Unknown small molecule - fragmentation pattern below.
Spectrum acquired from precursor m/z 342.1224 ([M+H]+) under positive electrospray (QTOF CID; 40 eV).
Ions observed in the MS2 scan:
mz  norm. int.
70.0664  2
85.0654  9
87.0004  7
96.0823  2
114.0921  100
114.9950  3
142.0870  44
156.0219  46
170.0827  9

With [M+H]+ as the ion type, we get M = 342.1224 - 1.0073 = 341.1151.
Mass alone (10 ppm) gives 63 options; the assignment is C15H20ClN3O4, error +2.6 ppm, RDBE 7.
Peak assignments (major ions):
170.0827 C8H12NO3+, loss of C7H9ClN2O
156.0219 C7H7ClNO+, loss of C8H14N2O3
142.0870 C7H12NO2+, loss of C8H9ClN2O2
114.0921 C6H12NO+, loss of C9H9ClN2O3
85.0654 C5H9O+, loss of C10H12ClN3O3
Substructures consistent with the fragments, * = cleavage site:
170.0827 *C(=O)CN1CCCCC(O)C1=O
156.0219 *Cc1cnc(OC)c(Cl)c1
142.0870 *CN1CCCCC(O)C1=O
85.0654 *CCCCC(*)O
Answer: C15H20ClN3O4, COc1ncc(CNC(=O)CN2CCCCC(O)C2=O)cc1Cl
